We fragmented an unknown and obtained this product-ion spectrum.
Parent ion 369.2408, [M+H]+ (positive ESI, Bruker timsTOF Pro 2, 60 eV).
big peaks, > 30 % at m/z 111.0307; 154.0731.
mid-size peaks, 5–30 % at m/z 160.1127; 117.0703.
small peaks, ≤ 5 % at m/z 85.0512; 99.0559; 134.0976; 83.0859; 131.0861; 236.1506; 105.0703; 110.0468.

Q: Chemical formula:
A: C20H28N6O
Q: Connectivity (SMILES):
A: O=C(NCCN1CCc2ccccc2C1)Nc1ncn(C2CCCCC2)n1
Q: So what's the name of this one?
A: 3-(1-cyclohexyl-1H-1,2,4-triazol-3-yl)-1-[2-(1,2,3,4-tetrahydroisoquinolin-2-yl)ethyl]urea
